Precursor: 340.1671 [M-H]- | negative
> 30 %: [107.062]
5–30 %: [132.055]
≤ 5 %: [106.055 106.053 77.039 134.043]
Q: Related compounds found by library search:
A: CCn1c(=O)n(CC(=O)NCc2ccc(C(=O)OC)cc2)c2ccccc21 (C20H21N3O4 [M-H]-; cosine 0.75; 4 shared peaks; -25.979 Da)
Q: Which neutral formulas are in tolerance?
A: C12H29ClN5O2P (-1.1 ppm), C19H23N3O3 (+1.3 ppm), C14H26F3N3OS (-1.4 ppm), C18H28ClNO3 (-4.1 ppm); 42 CHNOPSFCl formulas within 10 ppm
Q: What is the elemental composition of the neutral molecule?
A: C19H23N3O3
Q: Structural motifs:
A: carboxylic acid, amide, benzene ring, pyrazole
Q: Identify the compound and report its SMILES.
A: CC(C)Cn1ncc(C(=O)NCc2ccc(C(=O)O)cc2)c1C1CC1
Q: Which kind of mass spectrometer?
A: Bruker timsTOF Pro 2
Q: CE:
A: 60 eV
Q: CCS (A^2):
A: 199.0
